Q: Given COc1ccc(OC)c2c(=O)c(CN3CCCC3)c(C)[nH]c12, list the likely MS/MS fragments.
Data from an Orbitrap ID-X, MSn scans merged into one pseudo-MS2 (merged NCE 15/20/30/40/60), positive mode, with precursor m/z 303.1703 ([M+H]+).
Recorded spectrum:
mz	rel. int.
65.0385	37
132.0808	49
134.0600	280
144.0807	57
158.0600	34
188.0706	123
189.0783	113
200.0705	251
202.0499	159
216.0655	318
217.0733	297
232.0967	1000
